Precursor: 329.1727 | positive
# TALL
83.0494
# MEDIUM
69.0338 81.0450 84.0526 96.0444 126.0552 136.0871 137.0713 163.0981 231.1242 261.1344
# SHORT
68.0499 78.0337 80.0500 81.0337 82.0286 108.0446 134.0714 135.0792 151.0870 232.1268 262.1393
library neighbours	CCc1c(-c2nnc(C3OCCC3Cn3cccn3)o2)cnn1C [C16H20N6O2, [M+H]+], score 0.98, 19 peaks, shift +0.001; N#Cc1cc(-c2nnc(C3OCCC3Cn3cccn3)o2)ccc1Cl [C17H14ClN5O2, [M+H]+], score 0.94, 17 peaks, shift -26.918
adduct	[M+H]+
candidate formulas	C16H20N6O2 (+2.0 ppm), C21H22F2O (+4.7 ppm), C9H25FN8S2 (+8.1 ppm), C24H21F (+8.2 ppm), C13H21F5N4 (-9.8 ppm); 45 CHNOPSFCl formulas within 10 ppm
formula	C16H20N6O2
smiles	CCc1nn(C)cc1-c1nnc(C2OCCC2Cn2cccn2)o1
instrument	Bruker timsTOF Pro 2
collision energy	40 eV
ccs	181.1
